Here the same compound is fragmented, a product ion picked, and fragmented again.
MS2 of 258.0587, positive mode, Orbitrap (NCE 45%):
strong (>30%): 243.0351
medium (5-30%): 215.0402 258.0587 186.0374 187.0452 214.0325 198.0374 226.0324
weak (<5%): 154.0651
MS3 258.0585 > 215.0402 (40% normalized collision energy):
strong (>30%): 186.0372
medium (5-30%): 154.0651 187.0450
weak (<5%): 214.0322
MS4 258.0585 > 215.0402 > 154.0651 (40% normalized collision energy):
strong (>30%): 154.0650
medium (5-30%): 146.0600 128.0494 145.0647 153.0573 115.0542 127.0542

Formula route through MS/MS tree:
C14H12NO2S+ -(C2H3O)-> C12H9NOS+
Ion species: [M+H]+. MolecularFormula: C14H11NO2S. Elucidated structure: c1cccc2nc(-c3ccc(O)c(OC)c3)sc12.
